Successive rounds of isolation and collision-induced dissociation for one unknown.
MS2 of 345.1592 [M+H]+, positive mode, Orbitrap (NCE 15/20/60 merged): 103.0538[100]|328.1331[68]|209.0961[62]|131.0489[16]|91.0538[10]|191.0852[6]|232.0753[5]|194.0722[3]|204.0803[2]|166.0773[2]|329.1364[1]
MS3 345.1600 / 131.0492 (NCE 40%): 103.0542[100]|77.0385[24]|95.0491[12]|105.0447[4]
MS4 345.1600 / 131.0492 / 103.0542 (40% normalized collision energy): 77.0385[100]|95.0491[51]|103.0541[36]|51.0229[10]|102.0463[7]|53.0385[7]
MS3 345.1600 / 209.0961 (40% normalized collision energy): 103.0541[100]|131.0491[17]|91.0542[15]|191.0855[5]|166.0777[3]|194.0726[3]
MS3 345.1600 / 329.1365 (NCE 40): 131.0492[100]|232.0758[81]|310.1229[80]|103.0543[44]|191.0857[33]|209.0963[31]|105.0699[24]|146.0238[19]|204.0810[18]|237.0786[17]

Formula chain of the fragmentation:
C22H21N2O2+, minus C13H14N2O gives C9H7O+, minus CO gives C8H7+
C22H21N2O2+, minus C7H8N2O gives C15H13O+
{"formula": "C22H20N2O2", "smiles": "NC(=O)c1ccccc1NC(=O)c1ccccc1CCc1ccccc1"}
